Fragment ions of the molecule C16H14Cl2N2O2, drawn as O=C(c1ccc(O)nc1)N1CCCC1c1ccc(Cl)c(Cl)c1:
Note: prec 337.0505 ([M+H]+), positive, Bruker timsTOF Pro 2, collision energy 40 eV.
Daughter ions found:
Ion m/z	Int.
70.030	9
95.037	11
106.029	17
122.024	35
124.040	100
129.070	9
151.051	7
163.031	8
164.040	21
199.009	17
214.019	82
337.050	7
Collision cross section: 174.9
